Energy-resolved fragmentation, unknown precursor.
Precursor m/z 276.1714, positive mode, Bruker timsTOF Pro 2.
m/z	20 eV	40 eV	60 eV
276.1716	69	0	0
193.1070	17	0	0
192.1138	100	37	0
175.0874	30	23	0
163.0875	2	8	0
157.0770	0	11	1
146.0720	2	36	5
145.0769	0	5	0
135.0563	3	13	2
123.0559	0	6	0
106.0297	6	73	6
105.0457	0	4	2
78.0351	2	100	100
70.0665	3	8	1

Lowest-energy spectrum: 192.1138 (C10H14N3O+) on top. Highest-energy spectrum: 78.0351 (C5H4N+) on top.
Note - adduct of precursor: [M+H]+. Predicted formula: C15H21N3O2. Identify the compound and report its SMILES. CCCCC(=O)NC1CCN(C(=O)c2ccccn2)C1. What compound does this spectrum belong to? N-[1-(pyridine-2-carbonyl)pyrrolidin-3-yl]pentanamide.
